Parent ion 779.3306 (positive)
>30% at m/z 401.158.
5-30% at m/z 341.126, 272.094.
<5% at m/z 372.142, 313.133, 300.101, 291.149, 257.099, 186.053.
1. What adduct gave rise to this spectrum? [2M+Na]+
2. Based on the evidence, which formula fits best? C21H22N4O3
3. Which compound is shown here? methyl 2-{1-[1-(3-methylphenyl)-1H-1,2,3-triazol-4-yl]-N-phenylformamido}butanoate
4. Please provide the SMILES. c1ccc(N(C(=O)c2cn(-c3cccc(C)c3)nn2)C(CC)C(=O)OC)cc1
5. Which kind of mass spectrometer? Bruker timsTOF Pro 2
6. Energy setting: 60 eV
7. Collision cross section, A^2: 287.4
